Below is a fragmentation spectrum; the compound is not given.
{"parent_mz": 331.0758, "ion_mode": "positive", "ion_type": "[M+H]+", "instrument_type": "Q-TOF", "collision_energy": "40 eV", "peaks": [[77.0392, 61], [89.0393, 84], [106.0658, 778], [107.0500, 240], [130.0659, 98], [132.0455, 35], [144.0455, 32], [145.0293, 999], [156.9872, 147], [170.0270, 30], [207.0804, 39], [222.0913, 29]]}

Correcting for [M+H]+, the parent compound comes out at 331.0758 - 1.0073 = 330.0685 Da.
96 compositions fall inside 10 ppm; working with C16H14N2O4S (+3.3 ppm; RDBE 11).
Major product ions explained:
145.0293 C9H5O2+, loss of C7H10N2O2S
144.0455 C9H6NO+, loss of C7H9NO3S
132.0455 C8H6NO+, loss of C8H9NO3S
130.0659 C9H8N+, loss of C7H7NO4S
106.0658 C7H8N+, loss of C9H7NO4S
89.0393 C7H5+, loss of C9H10N2O4S
77.0392 C6H5+, loss of C10H10N2O4S; phenyl
The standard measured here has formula C16H14N2O4S and structure NS(=O)(=O)c1ccc(CNC(=O)c2cc3ccccc3o2)cc1.
